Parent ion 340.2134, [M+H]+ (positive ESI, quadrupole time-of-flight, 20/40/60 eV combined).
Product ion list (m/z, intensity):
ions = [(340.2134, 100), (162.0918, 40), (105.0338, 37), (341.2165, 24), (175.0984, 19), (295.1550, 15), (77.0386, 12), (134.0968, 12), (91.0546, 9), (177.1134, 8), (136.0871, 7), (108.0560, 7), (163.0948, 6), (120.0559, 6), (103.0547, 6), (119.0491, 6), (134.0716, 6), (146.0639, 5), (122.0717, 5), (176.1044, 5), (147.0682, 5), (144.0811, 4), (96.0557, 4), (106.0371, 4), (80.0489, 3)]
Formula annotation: C19H25N5O. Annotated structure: CN(C)Cc1ccc(C(=O)N2CCCN(c3cccnn3)CC2)cc1.
